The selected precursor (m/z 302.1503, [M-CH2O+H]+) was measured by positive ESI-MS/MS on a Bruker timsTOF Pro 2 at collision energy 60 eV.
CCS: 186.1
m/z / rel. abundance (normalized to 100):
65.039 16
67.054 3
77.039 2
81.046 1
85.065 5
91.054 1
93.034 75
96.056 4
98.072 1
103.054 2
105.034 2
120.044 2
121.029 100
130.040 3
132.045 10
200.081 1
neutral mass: 331.1532
precursor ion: C16H20N3O3+
fragments: 121.029 C7H5O2+; 93.034 C6H5O+; 65.039 C5H5+
formula: C17H21N3O4
rdbe: 9
groups: amide, alcohol, piperidine, furan
smiles: Cc1noc(CC2(O)CCCN(C(=O)c3ccoc3C3CC3)C2)n1
